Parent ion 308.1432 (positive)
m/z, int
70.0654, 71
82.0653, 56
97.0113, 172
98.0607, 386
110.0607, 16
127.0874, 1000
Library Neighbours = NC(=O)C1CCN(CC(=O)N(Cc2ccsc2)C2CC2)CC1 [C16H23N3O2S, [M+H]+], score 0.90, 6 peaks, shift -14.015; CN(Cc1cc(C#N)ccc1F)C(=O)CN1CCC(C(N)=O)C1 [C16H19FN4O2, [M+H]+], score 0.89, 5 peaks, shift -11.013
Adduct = [M+H]+
Candidate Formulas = C15H18F5N (-0.1 ppm), C15H21N3O2S (+1.5 ppm), C10H16F3N7O (-3.0 ppm), C10H21F4N3OS (+5.8 ppm); 31 CHNOPSFCl formulas within 10 ppm
Formula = C15H21N3O2S
Fragments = 127.0874 C6H11N2O+; 98.0607 C5H8NO+; 97.0113 C5H5S+; 82.0653 C5H8N+; 70.0654 C4H8N+
Rdbe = 7
Smiles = NC(=O)C1CCN(CC(=O)N(Cc2ccsc2)C2CC2)C1
Instrument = Bruker timsTOF Pro 2
Collision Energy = 40 eV
Ccs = 174.4
